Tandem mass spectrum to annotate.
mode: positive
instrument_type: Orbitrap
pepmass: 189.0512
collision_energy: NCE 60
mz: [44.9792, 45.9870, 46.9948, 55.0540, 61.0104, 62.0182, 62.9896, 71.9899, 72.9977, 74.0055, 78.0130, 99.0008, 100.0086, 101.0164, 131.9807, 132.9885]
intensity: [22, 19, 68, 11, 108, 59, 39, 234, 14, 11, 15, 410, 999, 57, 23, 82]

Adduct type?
[M+H]+
Candidate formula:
C7H12N2S2
What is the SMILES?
CCC(C)SSc1ncc[nH]1
